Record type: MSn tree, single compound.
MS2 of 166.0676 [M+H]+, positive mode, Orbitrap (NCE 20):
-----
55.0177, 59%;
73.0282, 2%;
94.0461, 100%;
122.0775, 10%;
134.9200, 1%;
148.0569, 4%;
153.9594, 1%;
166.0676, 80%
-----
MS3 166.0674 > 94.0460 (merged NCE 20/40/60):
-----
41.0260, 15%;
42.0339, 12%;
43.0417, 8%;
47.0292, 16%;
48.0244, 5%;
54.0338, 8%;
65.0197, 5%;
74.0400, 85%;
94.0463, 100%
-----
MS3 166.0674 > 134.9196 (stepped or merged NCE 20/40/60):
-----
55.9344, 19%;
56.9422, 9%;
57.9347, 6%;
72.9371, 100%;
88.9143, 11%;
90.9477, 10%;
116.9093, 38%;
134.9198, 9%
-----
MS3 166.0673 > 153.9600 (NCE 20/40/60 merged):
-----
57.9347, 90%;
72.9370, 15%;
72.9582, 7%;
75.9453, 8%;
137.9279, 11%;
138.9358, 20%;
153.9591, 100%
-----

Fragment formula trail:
C6H10F2NO2+ -(C3H4O2)-> C3H6F2N+
1. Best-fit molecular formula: C6H9F2NO2
2. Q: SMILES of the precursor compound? C1C(C(=O)O)CN1CC(F)F
